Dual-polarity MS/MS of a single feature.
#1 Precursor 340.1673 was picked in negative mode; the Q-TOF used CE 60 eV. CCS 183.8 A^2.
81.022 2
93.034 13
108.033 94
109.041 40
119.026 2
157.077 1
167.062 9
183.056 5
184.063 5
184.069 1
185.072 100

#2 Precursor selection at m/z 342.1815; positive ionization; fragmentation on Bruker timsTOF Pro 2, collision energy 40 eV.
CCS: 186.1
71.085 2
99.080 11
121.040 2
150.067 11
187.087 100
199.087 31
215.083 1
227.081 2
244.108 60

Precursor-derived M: 341.1746 from 340.1673 as [M-H]-; 341.1742 from 342.1815 as [M+H]+.
- Formula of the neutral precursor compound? C19H23N3O3
- Fragment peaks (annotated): from the [M-H]- precursor, 185.072 C11H9N2O-; 167.062 C11H7N2-; 109.041 C5H5N2O-; 108.033 C5H4N2O-; 93.034 C6H5O-
- Structure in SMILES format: CC(C)(C)CC(=O)NCC(=O)Nc1cnccc1Oc1ccccc1
